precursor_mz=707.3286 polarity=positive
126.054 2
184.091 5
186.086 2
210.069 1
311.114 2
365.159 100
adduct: [2M+Na]+
formula: C18H22N4O3
fragments: 365.159 C18H22N4NaO3+
smiles: COC1CC(c2ncn[nH]2)N(C(=O)c2ccc(OCC3CC3)cc2)C1
instrument: Bruker timsTOF Pro 2
collision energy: 60 eV
ccs: 279.6
